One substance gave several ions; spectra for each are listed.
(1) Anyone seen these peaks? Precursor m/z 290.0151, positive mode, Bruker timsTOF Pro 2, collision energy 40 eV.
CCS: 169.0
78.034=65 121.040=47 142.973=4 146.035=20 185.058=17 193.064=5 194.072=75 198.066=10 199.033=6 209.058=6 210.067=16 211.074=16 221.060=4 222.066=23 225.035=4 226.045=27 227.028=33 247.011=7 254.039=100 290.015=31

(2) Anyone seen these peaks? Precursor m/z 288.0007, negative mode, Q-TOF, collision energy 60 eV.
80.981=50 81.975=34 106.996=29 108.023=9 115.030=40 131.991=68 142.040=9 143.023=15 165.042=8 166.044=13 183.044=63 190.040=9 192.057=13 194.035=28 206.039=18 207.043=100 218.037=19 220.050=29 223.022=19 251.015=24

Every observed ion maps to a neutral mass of 289.0078 from 290.0151 as [M+H]+; 289.0080 from 288.0007 as [M-H]-.
{"formula": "C13H8ClN3OS", "fragments": "from the [M+H]+ precursor, 254.039 C13H8N3OS+, 226.045 C12H8N3S+, 225.035 C12H7N3S+, 146.035 C7H4N3O+, 142.973 C6H4ClS+", "smiles": "O=c1[nH]c(C=Cc2ccc(Cl)s2)nc2cnccc12"}
